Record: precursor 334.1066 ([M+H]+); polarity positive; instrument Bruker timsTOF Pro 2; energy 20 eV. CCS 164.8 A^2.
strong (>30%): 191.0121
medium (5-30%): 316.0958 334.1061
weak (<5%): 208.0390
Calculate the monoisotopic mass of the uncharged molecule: 333.0988
Which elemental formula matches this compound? C15H15F4NO3
Peak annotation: 316.0958 C15H14F4NO2+; 191.0121 C8H3F4O+
Translate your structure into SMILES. O=C(NC1CCC(C(=O)O)CC1)c1ccc(F)cc1C(F)(F)F
